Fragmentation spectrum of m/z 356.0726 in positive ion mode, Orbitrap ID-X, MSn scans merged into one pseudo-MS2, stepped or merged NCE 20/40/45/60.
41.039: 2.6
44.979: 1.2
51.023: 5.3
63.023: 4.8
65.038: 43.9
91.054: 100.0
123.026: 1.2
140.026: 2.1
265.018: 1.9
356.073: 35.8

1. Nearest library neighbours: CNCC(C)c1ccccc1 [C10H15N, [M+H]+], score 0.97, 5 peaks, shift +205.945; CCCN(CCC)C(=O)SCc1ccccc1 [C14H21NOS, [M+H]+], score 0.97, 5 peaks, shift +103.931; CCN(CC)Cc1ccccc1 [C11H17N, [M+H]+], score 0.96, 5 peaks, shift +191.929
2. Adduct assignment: [M+H]+
3. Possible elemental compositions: C9H9F4N7O4 (+0.3 ppm), C17H14ClN5S (-1.5 ppm), C14H12ClF2N5O2 (+1.6 ppm), C14H11F6NO3 (+2.8 ppm); 59 CHNOPSFCl formulas within 5 ppm
4. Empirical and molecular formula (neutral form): C17H14ClN5S
5. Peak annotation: 91.054 C7H7+
6. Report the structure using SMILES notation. Clc1cccc(N2C=Nn3c(nnc3SCc3ccccc3)C2)c1
7. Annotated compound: benzyl 7-(3-chlorophenyl)-7,8-dihydro[1,2,4]triazolo[3,4-f][1,2,4]triazin-3-yl sulfide
